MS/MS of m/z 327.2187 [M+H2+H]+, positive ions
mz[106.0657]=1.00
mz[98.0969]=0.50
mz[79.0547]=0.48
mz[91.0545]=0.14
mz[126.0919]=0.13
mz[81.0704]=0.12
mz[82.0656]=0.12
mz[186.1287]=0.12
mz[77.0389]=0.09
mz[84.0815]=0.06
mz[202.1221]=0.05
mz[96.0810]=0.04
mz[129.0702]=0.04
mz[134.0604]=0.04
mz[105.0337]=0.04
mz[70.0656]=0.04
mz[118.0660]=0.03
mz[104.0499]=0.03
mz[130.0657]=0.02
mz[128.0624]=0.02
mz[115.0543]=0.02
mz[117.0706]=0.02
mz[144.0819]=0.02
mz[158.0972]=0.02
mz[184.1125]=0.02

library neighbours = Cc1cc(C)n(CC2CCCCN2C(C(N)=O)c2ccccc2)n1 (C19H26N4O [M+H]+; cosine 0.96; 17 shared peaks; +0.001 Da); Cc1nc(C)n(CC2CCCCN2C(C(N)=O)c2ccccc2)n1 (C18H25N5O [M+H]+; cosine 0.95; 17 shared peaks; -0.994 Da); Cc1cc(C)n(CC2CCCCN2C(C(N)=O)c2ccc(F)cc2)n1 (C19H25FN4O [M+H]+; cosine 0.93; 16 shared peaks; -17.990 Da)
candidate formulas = C19H24N4O (+2.4 ppm), C15H29FO6 (+3.0 ppm), C15H30ClFN2O2 (-6.8 ppm); 24 CHNOPSFCl formulas within 10 ppm
formula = C19H24N4O
fragments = 134.0604 C8H8NO+; 118.0660 C8H8N+; 106.0657 C7H8N+; 91.0545 C7H7+; 77.0389 C6H5+; 70.0656 C4H8N+
smiles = C#CCN(Cc1cccc(C)n1)C(=O)c1c(C)nn(CCC)c1C
instrument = Bruker timsTOF Pro 2
collision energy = 60 eV
ccs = 174.3
